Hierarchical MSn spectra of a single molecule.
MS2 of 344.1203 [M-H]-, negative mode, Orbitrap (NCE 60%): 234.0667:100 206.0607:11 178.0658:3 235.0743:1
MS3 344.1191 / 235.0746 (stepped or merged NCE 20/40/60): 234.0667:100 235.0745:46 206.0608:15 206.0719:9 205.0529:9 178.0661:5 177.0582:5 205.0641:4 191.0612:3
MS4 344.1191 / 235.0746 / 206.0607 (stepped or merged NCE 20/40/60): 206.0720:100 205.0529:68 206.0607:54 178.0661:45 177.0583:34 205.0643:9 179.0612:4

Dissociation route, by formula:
C21H15FN3O-, minus C7H6F gives C14H9N3O-, minus HN2 gives C14H8NO-
formula	C21H16FN3O
smiles	c1ccc(-c2[nH]ncc2-c2ccncc2)cc1OCc1ccc(F)cc1
name	LolCDE-IN-1
